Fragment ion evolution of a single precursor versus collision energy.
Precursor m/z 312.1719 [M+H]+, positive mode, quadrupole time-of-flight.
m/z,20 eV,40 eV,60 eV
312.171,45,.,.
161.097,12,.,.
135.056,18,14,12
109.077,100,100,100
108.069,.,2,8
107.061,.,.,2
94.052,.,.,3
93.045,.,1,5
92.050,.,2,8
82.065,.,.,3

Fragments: 161.097 C11H13O+; 135.056 C7H7N2O+; 109.077 C6H9N2+
Formula: C18H21N3O2
Smiles: c1cc(NC(=O)NCc2ccccc2OC2CCC2)c(C)cn1
